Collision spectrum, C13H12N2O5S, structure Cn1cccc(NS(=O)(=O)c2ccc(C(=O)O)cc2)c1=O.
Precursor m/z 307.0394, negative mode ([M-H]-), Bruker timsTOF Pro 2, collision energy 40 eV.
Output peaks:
63.9619 / 3% [O2S-]; 76.0325 / 37% [C6H4-]; 93.0348 / 6% [C6H5O-]; 108.0340 / 10% [C5H4N2O-]; 120.0230 / 11% [C7H4O2-]; 123.0565 / 36% [C6H7N2O-]; 139.9941 / 78% [C6H4O2S-]; 141.0019 / 100% [C6H5O2S-]; 183.0581 / 5%; 184.0635 / 9%; 263.0485 / 4% [C12H11N2O3S-]
